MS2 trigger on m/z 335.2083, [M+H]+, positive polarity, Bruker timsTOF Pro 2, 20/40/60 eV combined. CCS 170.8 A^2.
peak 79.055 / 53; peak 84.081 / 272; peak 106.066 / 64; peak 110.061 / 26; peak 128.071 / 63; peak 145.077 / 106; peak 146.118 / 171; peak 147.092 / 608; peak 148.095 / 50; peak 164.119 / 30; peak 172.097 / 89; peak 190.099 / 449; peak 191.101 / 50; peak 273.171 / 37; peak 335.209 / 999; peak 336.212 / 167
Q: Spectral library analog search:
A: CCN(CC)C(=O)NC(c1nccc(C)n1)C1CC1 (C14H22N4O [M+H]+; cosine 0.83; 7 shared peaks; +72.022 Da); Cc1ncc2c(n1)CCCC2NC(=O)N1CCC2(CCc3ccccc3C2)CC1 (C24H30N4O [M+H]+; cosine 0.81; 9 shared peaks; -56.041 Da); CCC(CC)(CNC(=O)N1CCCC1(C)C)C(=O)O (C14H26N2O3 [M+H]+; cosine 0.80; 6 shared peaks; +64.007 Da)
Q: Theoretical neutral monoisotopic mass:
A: 334.2005
Q: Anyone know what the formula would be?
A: C17H26N4O3
Q: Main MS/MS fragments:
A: 190.099 C10H12N3O+; 172.097 C8H14NO3+; 147.092 C9H11N2+; 146.118 C7H16NO2+; 145.077 C9H9N2+; 128.071 C6H10NO2+; 106.066 C7H8N+; 84.081 C5H10N+
Q: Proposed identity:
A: 3-(2-hydroxyethoxy)-N-(2-methyl-5,6,7,8-tetrahydroquinazolin-6-yl)piperidine-1-carboxamide
Q: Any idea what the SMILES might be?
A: Cc1ncc2c(n1)CCC(NC(=O)N1CCCC(OCCO)C1)C2
